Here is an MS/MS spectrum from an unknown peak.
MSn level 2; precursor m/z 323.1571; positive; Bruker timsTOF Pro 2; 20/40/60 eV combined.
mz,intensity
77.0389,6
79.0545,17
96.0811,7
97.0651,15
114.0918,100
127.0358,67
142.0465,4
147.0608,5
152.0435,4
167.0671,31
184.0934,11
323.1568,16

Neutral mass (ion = [M+H]+): 323.1571 - 1.0073 = 322.1498 Da.
Of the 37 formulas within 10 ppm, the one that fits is C17H20F2N2O2 (+1.7 ppm, RDBE 8).
Assign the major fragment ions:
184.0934 C10H12F2N+, loss of C7H9NO2
167.0671 C10H9F2+, loss of C7H12N2O2
147.0608 C10H8F+, loss of C7H13FN2O2
127.0358 C7H5F2+, loss of C10H16N2O2
114.0918 C6H12NO+, loss of C11H9F2NO
97.0651 C6H9O+, loss of C11H12F2N2O
96.0811 C6H10N+, loss of C11H11F2NO2
79.0545 C6H7+, loss of C11H14F2N2O2
77.0389 C6H5+, loss of C11H16F2N2O2; phenyl
The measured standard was 1-[cyclopropyl(2,5-difluorophenyl)methyl]-3-{7-oxabicyclo[2.2.1]heptan-2-yl}urea (C17H20F2N2O2), SMILES O=C(NC1CC2CCC1O2)NC(c1cc(F)ccc1F)C1CC1.
